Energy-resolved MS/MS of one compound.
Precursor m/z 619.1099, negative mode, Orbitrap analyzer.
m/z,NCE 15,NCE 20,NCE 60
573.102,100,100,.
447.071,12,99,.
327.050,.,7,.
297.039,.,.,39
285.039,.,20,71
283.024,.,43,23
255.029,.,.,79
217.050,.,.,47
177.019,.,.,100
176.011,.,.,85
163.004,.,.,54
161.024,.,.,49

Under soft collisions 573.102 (C30H21O12-) leads; under hard collisions 177.019 (C9H5O4-) leads.
Question: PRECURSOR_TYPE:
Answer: [M+HCOO]-
Question: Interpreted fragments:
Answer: 573.102 C30H21O12-; 447.071 C24H15O9-; 297.039 C16H9O6-; 285.039 C15H9O6-; 283.024 C15H7O6-; 255.029 C14H7O5-; 217.050 C12H9O4-; 177.019 C9H5O4-
Question: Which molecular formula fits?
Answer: C30H22O12
Question: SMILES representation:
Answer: O=C1Oc2cc(O)c3c(c2C12c1c(O)cc(O)cc1OC2c1ccc(O)c(O)c1)OC(c1ccc(O)c(O)c1)C(O)C3
Question: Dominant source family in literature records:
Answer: Pinaceae
